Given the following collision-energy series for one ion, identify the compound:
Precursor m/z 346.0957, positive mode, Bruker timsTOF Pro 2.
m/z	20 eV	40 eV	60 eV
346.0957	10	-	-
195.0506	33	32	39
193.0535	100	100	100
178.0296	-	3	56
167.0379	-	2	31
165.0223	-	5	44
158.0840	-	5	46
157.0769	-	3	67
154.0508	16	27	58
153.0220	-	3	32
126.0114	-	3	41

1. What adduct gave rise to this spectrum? [M+H]+
2. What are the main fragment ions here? 193.0535 C10H10ClN2+; 167.0379 C8H8ClN2+; 165.0223 C8H6ClN2+; 158.0840 C10H10N2+; 154.0508 C7H8NO3+; 153.0220 C7H6ClN2+
3. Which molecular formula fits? C17H16ClN3O3
4. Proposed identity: 1-(5-chloro-1-methyl-1H-1,3-benzodiazol-2-yl)ethyl 1-methyl-2-oxo-1,2-dihydropyridine-4-carboxylate
5. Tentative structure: CC(OC(=O)c1ccn(C)c(=O)c1)c1nc2cc(Cl)ccc2n1C
